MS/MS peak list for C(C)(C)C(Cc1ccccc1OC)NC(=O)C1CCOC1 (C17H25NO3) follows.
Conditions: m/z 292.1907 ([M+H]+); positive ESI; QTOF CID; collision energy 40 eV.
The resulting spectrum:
(71.0490, 32) <C4H7O+>; (91.0545, 999) <C7H7+>; (93.0701, 159) <C7H9+>; (99.0443, 99) <C5H7O2+>; (121.0651, 863) <C8H9O+>.
Ion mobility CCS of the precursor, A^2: 165.4
